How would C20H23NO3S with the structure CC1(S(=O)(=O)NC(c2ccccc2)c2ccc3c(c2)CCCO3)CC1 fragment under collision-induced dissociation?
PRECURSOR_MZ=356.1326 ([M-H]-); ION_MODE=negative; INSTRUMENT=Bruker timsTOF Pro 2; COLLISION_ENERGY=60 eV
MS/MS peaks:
63.9631 146
77.9653 366
105.0351 60
107.0516 48
119.0172 999
131.0365 141
132.0453 137
133.0653 37
141.0024 44
146.0241 38
158.0604 272
160.0773 313
208.0771 240
210.0377 72
210.0911 153
251.0610 85
256.0418 39
269.0833 36
